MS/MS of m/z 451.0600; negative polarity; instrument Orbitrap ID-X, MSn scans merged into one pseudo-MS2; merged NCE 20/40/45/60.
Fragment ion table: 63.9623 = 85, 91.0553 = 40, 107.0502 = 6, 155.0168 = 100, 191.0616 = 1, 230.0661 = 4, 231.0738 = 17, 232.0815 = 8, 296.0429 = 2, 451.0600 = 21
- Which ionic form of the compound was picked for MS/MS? [M-H]-
- Neutral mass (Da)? 452.0676
- Which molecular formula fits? C20H18F2N2O4S2
- Peak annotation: 155.0168 C7H7O2S-, 91.0553 C7H7-, 63.9623 O2S-
- What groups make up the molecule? aniline nitrogen, sulfonamide, benzene ring, aryl fluoride
- SMILES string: Cc1ccc(S(=O)(=O)Nc2cc(F)c(F)cc2NS(=O)(=O)c2ccc(C)cc2)cc1
